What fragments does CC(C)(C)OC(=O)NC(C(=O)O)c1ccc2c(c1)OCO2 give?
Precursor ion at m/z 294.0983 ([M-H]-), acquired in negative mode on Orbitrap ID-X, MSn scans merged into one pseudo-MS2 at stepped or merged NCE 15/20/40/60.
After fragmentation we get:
176.0350; 999 C9H6NO3- | 148.0403; 924 C8H6NO2- | 91.0189; 507 C6H3O- | 220.0246; 504 C10H6NO5- | 65.0032; 290 C4HO- | 250.1083; 238 C13H16NO4- | 57.0344; 228 C3H5O- | 116.0142; 221 C7H2NO- | 88.0193; 167 | 73.0657; 150 C4H9O- | 121.0295; 143 C7H5O2- | 41.9982; 143 CNO- | 118.0299; 112 C7H4NO- | 89.0033; 104 C6HO- | 120.0455; 73 C7H6NO- | 41.0031; 71 C2HO- | 89.9986; 68 | 109.0295; 61 C6H5O2- | 63.0239; 60 C5H3- | 134.0246; 49 C7H4NO2-
